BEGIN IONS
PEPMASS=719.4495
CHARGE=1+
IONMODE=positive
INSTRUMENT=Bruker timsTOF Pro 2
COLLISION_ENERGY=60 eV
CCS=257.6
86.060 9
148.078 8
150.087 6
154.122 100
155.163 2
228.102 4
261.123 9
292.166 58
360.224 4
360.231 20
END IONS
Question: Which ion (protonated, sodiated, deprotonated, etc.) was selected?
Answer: [2M+H]+
Question: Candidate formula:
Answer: C20H29N3O3
Question: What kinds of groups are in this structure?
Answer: amide; tertiary amine; benzene ring; morpholine
Question: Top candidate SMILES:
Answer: CNC(=O)c1cccc(CCNC(=O)C2COCCN2C2CCCC2)c1
Question: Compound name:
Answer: 4-cyclopentyl-N-{2-[3-(methylcarbamoyl)phenyl]ethyl}morpholine-3-carboxamide
